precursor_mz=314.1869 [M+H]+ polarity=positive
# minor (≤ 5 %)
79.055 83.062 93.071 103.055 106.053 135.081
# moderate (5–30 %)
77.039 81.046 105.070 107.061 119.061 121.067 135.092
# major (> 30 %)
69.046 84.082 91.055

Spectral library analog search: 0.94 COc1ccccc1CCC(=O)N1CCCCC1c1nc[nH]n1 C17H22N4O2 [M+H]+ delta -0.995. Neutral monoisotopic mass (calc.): 313.1790. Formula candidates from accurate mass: C18H23N3O2 (+1.9 ppm), C8H24FN9OS (-3.9 ppm), C11H28N3O5P (+9.5 ppm); 26 CHNOPSFCl formulas within 10 ppm. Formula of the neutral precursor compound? C18H23N3O2. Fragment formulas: 135.092 C8H11N2+, 121.067 C8H9O+, 107.061 C6H7N2+, 105.070 C8H9+, 91.055 C7H7+, 84.082 C5H10N+, 81.046 C4H5N2+, 69.046 C3H5N2+. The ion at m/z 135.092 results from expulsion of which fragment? C10H13NO2. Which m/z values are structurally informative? 91.055 = benzyl/tropylium, 84.082 = tetrahydropyridinium (piperidine type), 77.039 = phenyl. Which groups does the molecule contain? amide, methoxy, benzene ring, piperidine, imidazole. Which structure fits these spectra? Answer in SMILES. COc1ccccc1CCC(=O)N1CCCCC1c1ncc[nH]1. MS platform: Bruker timsTOF Pro 2. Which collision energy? 60 eV. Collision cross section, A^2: 169.0.
